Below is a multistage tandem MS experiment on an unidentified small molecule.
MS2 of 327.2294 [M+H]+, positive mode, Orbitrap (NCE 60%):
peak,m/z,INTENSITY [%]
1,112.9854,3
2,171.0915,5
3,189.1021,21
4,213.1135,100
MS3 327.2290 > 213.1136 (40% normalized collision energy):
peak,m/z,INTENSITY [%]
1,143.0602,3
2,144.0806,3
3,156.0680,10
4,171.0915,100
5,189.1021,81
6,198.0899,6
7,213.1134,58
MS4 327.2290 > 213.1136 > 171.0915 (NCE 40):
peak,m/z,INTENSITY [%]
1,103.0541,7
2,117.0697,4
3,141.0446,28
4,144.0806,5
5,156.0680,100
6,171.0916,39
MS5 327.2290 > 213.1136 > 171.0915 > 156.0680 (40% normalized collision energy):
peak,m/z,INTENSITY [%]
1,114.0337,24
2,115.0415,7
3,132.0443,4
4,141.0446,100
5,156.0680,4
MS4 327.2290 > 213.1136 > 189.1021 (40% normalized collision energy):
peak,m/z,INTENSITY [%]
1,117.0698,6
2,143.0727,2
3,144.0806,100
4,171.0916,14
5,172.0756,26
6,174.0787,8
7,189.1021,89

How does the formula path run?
C18H27N6+ -(C6H14N2)-> C12H13N4+ -(CH2N2)-> C11H11N2+ -(CH3)-> C10H8N2+
1. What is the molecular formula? C18H26N6
2. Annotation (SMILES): CCCCN1CN=C(Nc2nc(C)c3cc(CC)ccc3n2)NC1
